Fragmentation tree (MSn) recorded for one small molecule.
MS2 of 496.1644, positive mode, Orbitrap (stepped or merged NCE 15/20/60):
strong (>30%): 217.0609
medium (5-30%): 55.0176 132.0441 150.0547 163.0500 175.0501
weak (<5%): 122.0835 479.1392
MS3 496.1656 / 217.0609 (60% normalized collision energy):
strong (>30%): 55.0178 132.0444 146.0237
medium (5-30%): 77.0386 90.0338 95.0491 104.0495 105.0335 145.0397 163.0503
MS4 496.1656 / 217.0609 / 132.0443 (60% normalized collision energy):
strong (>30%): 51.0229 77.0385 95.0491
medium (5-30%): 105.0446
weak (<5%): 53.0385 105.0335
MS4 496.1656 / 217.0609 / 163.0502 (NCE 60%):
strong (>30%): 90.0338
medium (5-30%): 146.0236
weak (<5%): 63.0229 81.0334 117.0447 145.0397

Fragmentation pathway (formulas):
C24H26N5O5S+, minus C13H17N3O2S gives C11H9N2O3+, minus C3H3NO2 gives C8H6NO+
C24H26N5O5S+, minus C13H17N3O2S gives C11H9N2O3+, minus C3H2O gives C8H7N2O2+
ADDUCT: [M+NH4]+
FORMULA: C24H22N4O5S
SMILES: C(CC(=O)Nc1ccc(C)c(NS(=O)(=O)c2ccccc2)c1)n1c(=O)[nH]c(=O)c2ccccc21
